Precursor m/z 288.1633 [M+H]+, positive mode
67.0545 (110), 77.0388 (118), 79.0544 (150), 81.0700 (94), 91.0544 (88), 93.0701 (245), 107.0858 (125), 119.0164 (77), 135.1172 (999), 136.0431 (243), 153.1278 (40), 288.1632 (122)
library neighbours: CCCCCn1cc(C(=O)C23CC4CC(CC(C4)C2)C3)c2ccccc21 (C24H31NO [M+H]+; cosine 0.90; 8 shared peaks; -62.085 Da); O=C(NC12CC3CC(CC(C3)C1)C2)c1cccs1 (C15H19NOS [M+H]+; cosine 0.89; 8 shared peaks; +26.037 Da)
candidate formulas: C12H19F2N5O (+0.9 ppm), C14H25NO3S (+1.8 ppm), C10H24F2N3O2P (-4.9 ppm), C15H18FN5 (+4.9 ppm), C11H23F2NO5 (+5.6 ppm); 11 CHNOPSFCl formulas within 10 ppm
formula: C14H25NO3S
smiles: O=C(CCCC1CCCCC1)NCC1CS(=O)(=O)C1
instrument: Bruker timsTOF Pro 2
collision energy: stepped 20/40/60 eV
ccs: 175.9
